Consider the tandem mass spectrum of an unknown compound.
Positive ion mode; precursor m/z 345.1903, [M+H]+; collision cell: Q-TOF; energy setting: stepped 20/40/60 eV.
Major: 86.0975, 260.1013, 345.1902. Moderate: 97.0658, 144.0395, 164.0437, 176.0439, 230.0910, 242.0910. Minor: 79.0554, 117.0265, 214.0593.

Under [M+H]+, neutral M equals 345.1903 - 1.0073 = 344.1830 Da.
Taking C16H23F3N4O from the 44 candidates at 10 ppm (+1.8 ppm error, RDBE 6).
Fragment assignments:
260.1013 C11H13F3N3O+, loss of piperidine (C5H11N)
242.0910 C11H11F3N3+, loss of C5H13NO
230.0910 C10H11F3N3+, loss of C6H13NO
176.0439 C6H5F3N3+, loss of C10H19NO
164.0437 C5H5F3N3+, loss of C11H19NO
97.0658 C6H9O+, loss of C10H15F3N4
86.0975 C5H12N+, loss of C11H12F3N3O
Fragmentation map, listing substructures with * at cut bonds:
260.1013 *C1(CNc2nccc(C(F)(F)F)n2)CCOCC1
176.0439 *CNc1nccc(C(F)(F)F)n1
164.0437 *Nc1nccc(C(F)(F)F)n1
97.0658 *CC1(*)CCOCC1
Pretty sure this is N-{[4-(piperidin-1-yl)oxan-4-yl]methyl}-4-(trifluoromethyl)pyrimidin-2-amine, C16H23F3N4O, SMILES FC(F)(F)c1ccnc(NCC2(N3CCCCC3)CCOCC2)n1.
